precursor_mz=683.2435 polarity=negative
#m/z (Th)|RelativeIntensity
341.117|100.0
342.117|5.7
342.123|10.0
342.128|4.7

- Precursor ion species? [2M-H]-
- Neutral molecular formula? C15H22N2O5S
- Give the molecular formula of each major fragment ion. 341.117 C15H21N2O5S-
- Instrument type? Bruker timsTOF Pro 2
- Which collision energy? 20 eV
- CCS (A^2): 244.4
